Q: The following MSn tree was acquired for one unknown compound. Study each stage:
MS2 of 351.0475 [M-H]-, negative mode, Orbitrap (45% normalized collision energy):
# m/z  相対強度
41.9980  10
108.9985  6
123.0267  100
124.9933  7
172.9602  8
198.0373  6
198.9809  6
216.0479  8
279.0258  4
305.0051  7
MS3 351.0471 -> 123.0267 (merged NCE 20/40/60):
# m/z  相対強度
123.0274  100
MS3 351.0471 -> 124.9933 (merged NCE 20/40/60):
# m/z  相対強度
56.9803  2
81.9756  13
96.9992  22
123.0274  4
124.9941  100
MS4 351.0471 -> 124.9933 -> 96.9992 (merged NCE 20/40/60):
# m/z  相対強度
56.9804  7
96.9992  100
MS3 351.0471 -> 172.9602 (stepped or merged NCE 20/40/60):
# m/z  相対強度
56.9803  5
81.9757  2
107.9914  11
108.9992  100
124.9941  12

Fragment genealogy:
C15H15N2O4S2- -(C8H8N2O4S)-> C7H7S-
C15H15N2O4S2- -(C10H12NO3S)-> C5H3NOS- -(CO)-> C4H3NS-
C15H15N2O4S2- -(C10H12NO2)-> C5H3NO2S2-
{"formula": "C15H16N2O4S2", "smiles": "CCOC(=O)NS(=O)(=O)c1cnccc1Sc1cccc(C)c1", "name": "ethyl {4-[(3-methylphenyl)sulfanyl]-3-pyridinyl}sulfonylcarbamate"}
